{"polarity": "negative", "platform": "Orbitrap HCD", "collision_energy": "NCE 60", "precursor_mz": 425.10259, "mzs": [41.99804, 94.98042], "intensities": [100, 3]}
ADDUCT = [M-H]-
FORMULA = C21H19ClN4O4
FRAGMENTS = 41.99804 CNO-
DIAGNOSTIC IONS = 41.99804 = cyanate
CLASS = Quinolines and derivatives / Quinoline carboxamides
SMILES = COc1cc2nccc(Oc3ccc(NC(=O)NC4CC4)c(Cl)c3)c2cc1C(N)=O
NAME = Lenvatinib
